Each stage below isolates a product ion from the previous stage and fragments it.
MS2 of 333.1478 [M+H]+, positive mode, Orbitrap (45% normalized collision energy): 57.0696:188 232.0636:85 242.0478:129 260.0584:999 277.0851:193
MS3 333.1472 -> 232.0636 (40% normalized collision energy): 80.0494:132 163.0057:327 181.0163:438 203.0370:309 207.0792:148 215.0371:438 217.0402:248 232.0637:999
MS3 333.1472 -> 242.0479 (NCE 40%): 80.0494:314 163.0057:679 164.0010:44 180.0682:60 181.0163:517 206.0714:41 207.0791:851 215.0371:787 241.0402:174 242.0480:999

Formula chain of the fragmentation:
C17H22ClN4O+ -(C5H11NO)-> C12H11ClN3+
C17H22ClN4O+ -(C4H13NO)-> C13H9ClN3+
1. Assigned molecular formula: C17H21ClN4O
2. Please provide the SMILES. CC(C)(C)NC(=O)C1CCN(c2cnc3cc(Cl)ccc3n2)C1
